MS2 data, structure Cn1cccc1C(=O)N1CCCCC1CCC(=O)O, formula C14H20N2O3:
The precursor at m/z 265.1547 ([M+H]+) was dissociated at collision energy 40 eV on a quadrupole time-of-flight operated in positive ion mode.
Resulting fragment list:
|| mz || height || annotation ||
|| 80.0495 || 12 || C5H6N+ ||
|| 95.0862 || 4 || C7H11+ ||
|| 108.0448 || 100 || C6H6NO+ ||
|| 138.0919 || 3 || C8H12NO+ ||
|| 140.1074 || 9 || C8H14NO+ ||
CCS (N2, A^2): 156.8
